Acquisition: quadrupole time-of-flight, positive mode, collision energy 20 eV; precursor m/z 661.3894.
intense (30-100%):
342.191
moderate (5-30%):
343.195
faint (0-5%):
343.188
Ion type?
[2M+Na]+
Give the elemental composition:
C16H25N5O2
Annotate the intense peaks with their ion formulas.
342.191 C16H25N5NaO2+
